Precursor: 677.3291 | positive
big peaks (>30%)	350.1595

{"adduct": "[2M+Na]+", "formula": "C17H21N5O2", "precursor_ion": "C34H42N10NaO4+", "fragments": "350.1595 C17H21N5NaO2+", "instrument": "Bruker timsTOF Pro 2", "collision_energy": "stepped 20/40/60 eV", "ccs": "266.1"}
